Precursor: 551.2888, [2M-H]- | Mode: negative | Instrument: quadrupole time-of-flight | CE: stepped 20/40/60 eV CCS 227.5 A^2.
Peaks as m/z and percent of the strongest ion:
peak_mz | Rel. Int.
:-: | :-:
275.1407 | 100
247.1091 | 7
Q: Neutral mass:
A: 276.1474
Q: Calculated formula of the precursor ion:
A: C30H39N4O6-
Q: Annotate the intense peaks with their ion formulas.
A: 275.1407 C15H19N2O3-; 247.1091 C13H15N2O3-
Q: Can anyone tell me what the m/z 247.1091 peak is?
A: C13H15N2O3-
Q: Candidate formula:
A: C15H20N2O3
Q: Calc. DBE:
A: 7
Q: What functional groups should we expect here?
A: amide; pyridine
Q: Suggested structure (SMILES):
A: O=C(c1cncc(O)c1)N1CCOCC(C2CCC2)C1
Q: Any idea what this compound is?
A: 5-(6-cyclobutyl-1,4-oxazepane-4-carbonyl)pyridin-3-ol
